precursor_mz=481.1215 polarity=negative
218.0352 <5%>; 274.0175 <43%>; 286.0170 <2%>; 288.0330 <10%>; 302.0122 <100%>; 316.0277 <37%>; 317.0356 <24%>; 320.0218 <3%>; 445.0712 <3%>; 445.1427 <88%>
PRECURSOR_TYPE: [M+Cl]-. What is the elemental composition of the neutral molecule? C22H24ClFN4O3. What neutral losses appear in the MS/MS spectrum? ClH (hydrogen chloride) to 445.1427. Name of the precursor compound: Gefitinib. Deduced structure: COc1cc2ncnc(Nc3ccc(F)c(Cl)c3)c2cc1OCCCN1CCOCC1. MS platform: Orbitrap ID-X. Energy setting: NCE 15/20/60 merged.
